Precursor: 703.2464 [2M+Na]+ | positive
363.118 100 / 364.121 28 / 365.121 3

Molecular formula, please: C16H16N6O3
Annotate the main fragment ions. 363.118 C16H16N6NaO3+
Which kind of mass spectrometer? Bruker timsTOF Pro 2
Collision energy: 20 eV
Collision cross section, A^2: 241.4
